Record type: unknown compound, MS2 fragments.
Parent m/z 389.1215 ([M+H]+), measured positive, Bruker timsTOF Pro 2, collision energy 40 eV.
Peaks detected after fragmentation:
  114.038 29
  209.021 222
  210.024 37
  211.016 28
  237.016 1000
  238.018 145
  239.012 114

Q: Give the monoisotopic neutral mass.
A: 388.1140
Q: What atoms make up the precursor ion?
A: C17H21N6OS2+
Q: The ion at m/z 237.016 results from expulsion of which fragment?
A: C7H12N4
Q: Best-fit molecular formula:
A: C17H20N6OS2
Q: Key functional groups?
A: amide, aniline nitrogen, piperidine, pyrrolidine, thiophene, thiazole
Q: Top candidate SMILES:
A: O=C(c1cc2sc(N3CCCC3)nc2s1)N1CCC(n2cncn2)CC1
Q: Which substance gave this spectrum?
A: 1-[2-(pyrrolidin-1-yl)thieno[2,3-d][1,3]thiazole-5-carbonyl]-4-(1H-1,2,4-triazol-1-yl)piperidine
